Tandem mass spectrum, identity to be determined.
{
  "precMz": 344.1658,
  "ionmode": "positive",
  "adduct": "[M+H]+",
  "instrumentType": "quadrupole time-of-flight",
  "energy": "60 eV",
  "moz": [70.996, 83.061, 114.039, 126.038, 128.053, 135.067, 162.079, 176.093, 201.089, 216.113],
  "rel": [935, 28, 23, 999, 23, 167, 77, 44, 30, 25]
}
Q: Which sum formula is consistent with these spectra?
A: C16H21N7S
Q: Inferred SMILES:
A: CCc1nc(CN2CCN(c3ccc4nc(C)nn4n3)CC2)cs1
